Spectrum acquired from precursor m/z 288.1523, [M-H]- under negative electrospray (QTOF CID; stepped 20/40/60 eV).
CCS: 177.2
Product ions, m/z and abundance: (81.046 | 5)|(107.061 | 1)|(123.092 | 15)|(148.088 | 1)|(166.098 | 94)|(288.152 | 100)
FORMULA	C16H20FN3O
SMILES	CC(C)Cc1cc(C(=O)NCCc2ccc(F)cc2)[nH]n1
NAME	N-[2-(4-fluorophenyl)ethyl]-3-(2-methylpropyl)-1H-pyrazole-5-carboxamide
